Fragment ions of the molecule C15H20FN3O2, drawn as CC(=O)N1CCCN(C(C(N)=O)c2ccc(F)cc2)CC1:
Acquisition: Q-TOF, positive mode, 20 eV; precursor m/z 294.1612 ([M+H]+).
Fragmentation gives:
100.0760:73 124.0562:433 126.0915:54 141.1022:92 143.1189:194 152.0510:430 207.0942:26 207.1290:62 249.1401:874 250.1347:22 252.1518:66 294.1620:999
